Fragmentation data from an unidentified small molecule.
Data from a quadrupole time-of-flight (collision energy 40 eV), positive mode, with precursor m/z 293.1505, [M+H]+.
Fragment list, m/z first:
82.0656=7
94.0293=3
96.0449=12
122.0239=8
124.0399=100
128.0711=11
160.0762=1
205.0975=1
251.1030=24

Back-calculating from [M+H]+, 293.1505 - 1.0073 yields a neutral mass of 292.1432 Da.
Neutral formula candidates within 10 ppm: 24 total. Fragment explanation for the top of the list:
C8H20N8O2S +0.8 ppm, 95%
C15H20N2O4 +3.1 ppm, 100%
C9H21N6O3P +6.7 ppm, 95%
C8H17FN8O3 +8.4 ppm, 95%
C10H18F2N6O2 -9.3 ppm, 80%
best_formula=C15H20N2O4 ppm_error=+3.1 rdbe=7
Observed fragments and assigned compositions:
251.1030 C12H15N2O4+, loss of propene (C3H6)
128.0711 C6H10NO2+, loss of C9H11NO2
124.0399 C6H6NO2+, loss of C9H15NO2
122.0239 C6H4NO2+, loss of C9H17NO2
96.0449 C5H6NO+, loss of C10H15NO3
94.0293 C5H4NO+, loss of C10H17NO3
82.0656 C5H8N+, loss of C10H13NO4
Substructures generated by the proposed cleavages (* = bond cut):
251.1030 *Oc1cncc(C(=O)N2CCC(C(=O)O)CC2)c1
128.0711 *N1CCC(C(=O)O)CC1
124.0399 *Oc1cncc(C(*)=O)c1
122.0239 *Oc1cncc(C(*)=O)c1
Match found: C15H20N2O4 / CC(C)Oc1cncc(C(=O)N2CCC(C(=O)O)CC2)c1
